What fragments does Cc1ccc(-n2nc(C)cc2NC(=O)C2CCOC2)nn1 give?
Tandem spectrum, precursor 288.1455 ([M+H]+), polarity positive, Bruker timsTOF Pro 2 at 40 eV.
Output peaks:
> 30 %: m/z 190.1094 [C9H12N5+]
5–30 %: m/z 109.0643; 173.0830 [C9H9N4+]; 122.0720 [C6H8N3+]; 149.0832
≤ 5 %: m/z 148.0857 [C8H10N3+]; 95.0612 [C5H7N2+]; 146.0716 [C8H8N3+]
Collision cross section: 165.8
